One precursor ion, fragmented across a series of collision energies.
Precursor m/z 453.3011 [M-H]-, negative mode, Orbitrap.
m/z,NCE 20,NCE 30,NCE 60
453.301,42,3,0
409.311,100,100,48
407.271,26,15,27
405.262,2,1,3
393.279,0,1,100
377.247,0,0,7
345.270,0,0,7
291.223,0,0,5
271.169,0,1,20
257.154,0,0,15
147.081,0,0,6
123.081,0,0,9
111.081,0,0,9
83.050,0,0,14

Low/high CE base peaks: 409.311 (C28H41O2-) / 393.279 (C27H37O2-).
Q: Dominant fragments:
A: 409.311 C28H41O2-; 393.279 C27H37O2-; 271.169 C18H23O2-; 257.154 C17H21O2-; 83.050 C5H7O-
Q: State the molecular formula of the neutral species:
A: C29H42O4
Q: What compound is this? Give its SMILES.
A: C=C(CCC(C)C1CCC2C3=C(C(=O)CC21C)C1(C)CCC(=O)C(C)C1CC3)C(C)C(=O)O
Q: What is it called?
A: Antcin A
